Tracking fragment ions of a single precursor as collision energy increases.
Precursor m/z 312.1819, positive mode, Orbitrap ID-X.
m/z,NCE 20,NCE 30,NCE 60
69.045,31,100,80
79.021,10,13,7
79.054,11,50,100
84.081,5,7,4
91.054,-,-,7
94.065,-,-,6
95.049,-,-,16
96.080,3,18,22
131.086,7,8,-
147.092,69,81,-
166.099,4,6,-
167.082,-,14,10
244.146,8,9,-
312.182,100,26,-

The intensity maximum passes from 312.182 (C17H22N5O+) at low energy to 79.054 (C6H7+) at high energy.
adduct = [M+H-H2O]+
fragments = 147.092 C9H11N2+, 96.080 C6H10N+, 95.049 C6H7O+, 79.054 C6H7+, 69.045 C3H5N2+
formula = C17H23N5O2
smiles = O=C(NC1CC(Cn2cccn2)CC1O)c1[nH]ncc1C1CCC1
